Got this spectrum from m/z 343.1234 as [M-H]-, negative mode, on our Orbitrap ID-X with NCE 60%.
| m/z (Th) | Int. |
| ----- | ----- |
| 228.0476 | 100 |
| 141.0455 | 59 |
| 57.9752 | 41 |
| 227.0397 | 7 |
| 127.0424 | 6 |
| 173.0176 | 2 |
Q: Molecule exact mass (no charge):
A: 344.1307
Q: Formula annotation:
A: C17H20N4O2S
Q: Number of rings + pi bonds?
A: 10
Q: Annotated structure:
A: c12ccccc1[nH]cc2-c1nnc(SC(CC)C(=O)OCC)n1C
